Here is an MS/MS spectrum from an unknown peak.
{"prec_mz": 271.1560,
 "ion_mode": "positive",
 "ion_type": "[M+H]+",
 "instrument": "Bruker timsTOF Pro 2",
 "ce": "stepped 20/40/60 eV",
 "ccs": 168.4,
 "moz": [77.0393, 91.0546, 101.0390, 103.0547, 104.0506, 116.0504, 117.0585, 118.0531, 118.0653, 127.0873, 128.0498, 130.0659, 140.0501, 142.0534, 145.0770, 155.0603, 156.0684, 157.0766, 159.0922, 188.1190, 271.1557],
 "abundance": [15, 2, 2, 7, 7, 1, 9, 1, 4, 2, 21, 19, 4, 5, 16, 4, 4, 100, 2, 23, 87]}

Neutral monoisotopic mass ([M+H]+): 271.1560 - 1.0073 = 270.1487 Da
For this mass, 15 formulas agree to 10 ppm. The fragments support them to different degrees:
C12H19FN4O2 -1.8 ppm, 19%
C15H18N4O +2.5 ppm, 100%
C13H23N2O2P -3.7 ppm, 29%
C7H22N6O3S +4.9 ppm, 55%
C8H15FN10 +8.2 ppm, 99%
Checked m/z 127.0873 again - fits C6H11N2O+ under C15H18N4O, nothing fits under C8H15FN10.
Top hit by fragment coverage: C15H18N4O [+2.5 ppm, RDBE 9]
Fragment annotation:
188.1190 C11H14N3+, loss of C4H5NO
157.0766 C10H9N2+, loss of C5H10N2O
145.0770 C9H9N2+, loss of C6H10N2O
128.0498 C9H6N+, loss of C6H13N3O
77.0393 C6H5+, loss of C9H14N4O; phenyl
We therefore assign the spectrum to CN(Cc1cnn(-c2ccccc2)c1)C(=O)NC1CC1, a compound of formula C15H18N4O.
